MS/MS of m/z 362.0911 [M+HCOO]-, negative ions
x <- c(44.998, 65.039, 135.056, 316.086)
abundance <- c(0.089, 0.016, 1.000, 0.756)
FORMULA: C16H16ClN3O2
FRAGMENTS: 316.086 C16H15ClN3O2-, 135.056 C7H7N2O-
NEUTRAL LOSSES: CH2O2 (formic acid from the adduct) to 316.086
SMILES: O=C(NCCn1cnc(C2CC2)cc1=O)c1ccc(Cl)cc1
INSTRUMENT: Orbitrap ID-X
COLLISION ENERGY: merged NCE 15/20/60
